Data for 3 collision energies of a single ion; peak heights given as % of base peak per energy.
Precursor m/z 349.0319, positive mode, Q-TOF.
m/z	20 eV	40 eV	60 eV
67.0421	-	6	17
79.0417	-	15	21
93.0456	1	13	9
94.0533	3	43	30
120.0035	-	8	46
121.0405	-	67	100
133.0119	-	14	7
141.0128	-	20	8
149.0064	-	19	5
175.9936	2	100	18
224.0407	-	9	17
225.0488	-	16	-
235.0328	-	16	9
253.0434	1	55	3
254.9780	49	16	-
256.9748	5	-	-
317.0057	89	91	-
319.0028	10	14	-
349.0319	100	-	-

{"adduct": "[M+H]+", "fragments": "317.0057 C14H9N2O3S2+, 254.9780 C10H7O4S2+, 175.9936 C9H4O2S+, 149.0064 C8H5OS+, 141.0128 C5H5N2OS+, 133.0119 C8H5S+, 94.0533 C5H6N2+, 93.0456 C5H5N2+", "formula": "C15H12N2O4S2", "name": "methyl 3-[(pyridin-3-yl)sulfamoyl]-1-benzothiophene-2-carboxylate", "smiles": "COC(=O)c1sc2ccccc2c1S(=O)(=O)Nc1cccnc1"}
